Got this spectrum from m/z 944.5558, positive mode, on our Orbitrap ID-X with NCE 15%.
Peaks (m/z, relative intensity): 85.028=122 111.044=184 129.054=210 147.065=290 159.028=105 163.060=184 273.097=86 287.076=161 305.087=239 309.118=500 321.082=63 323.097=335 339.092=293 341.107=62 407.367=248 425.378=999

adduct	[M+NH4]+
formula	C48H78O17
groups	carboxylic acid; alcohol; glycoside
smiles	C12CCC3(C)C(CC=C4C5CC(C)(C)CC(O)C5(C)CCC43C)C1(C)CCC(OC1OC(C(=O)O)C(O)C(O)C1OC1OC(CO)C(O)C(O)C1OC1OC(C)C(O)C(O)C1O)C2(C)C
reported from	Pueraria montana, Abrus precatorius
